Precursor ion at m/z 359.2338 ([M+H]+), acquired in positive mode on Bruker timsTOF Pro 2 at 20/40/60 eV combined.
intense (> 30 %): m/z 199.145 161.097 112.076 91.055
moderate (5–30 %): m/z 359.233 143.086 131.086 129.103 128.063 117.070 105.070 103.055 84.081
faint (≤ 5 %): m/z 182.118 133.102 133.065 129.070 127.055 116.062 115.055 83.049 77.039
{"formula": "C21H30N2O3", "smiles": "C1CC(C(=O)NC2(c3ccccc3)CCOCC2)CCN1C(=O)C(C)C"}
